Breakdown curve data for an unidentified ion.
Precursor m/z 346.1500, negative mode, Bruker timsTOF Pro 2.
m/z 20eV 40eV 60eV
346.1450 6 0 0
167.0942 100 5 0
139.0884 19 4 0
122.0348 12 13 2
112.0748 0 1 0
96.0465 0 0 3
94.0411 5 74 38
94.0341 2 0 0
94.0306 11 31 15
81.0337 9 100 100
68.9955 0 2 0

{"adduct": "[M-H]-", "formula": "C14H20F3N5O2", "smiles": "CN(C)C(=O)Cn1ccc(NC(=O)NC(C)(C2CC2)C(F)(F)F)n1"}
